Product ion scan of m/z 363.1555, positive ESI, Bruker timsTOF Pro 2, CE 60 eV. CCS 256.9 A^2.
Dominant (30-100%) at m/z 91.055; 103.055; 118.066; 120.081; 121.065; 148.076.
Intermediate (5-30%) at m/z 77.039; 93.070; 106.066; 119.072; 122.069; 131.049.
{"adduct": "[M+H]+", "neutral_mass": "362.1476", "precursor_ion": "C16H25F2N2O3S+", "fragments": "121.065 C8H9O+; 120.081 C8H10N+; 103.055 C8H7+", "diagnostic_ions": "91.055 = benzyl/tropylium", "formula": "C16H24F2N2O3S", "rdbe": "5", "groups": "sulfonamide; benzene ring", "smiles": "CN(C1CCCCC1)S(=O)(=O)NCCc1ccccc1OC(F)F"}
